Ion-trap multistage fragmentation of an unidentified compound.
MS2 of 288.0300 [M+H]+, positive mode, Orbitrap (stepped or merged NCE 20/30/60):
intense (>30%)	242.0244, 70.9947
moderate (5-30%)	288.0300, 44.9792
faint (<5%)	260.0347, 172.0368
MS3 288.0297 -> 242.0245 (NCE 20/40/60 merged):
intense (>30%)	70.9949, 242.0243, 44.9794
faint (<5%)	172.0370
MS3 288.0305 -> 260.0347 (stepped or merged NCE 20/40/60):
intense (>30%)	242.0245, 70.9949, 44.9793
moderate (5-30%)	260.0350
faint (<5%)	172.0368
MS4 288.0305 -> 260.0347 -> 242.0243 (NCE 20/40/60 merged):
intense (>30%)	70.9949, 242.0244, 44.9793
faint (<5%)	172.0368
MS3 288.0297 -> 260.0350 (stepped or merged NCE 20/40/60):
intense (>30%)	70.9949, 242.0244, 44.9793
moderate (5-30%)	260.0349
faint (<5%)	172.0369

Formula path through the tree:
C12H9F3NO2S+ -(CH2O2)-> C11H7F3NS+
C12H9F3NO2S+ -(CO)-> C11H9F3NOS+ -(H2O)-> C11H7F3NS+
Neutral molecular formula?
C12H8F3NO2S
Structure, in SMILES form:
O=C(O)Cc1csc(-c2cccc(C(F)(F)F)c2)n1
